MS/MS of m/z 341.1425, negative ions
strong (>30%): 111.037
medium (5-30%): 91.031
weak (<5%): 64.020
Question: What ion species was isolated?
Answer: [M-H]-
Question: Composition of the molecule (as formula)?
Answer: C18H19FN4O2
Question: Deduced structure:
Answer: O=C(NCC1CC(=O)N(Cc2ccccc2)C1)Nc1ccncc1F
Question: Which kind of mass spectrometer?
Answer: Bruker timsTOF Pro 2
Question: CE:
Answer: 60 eV
Question: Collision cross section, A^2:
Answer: 182.8
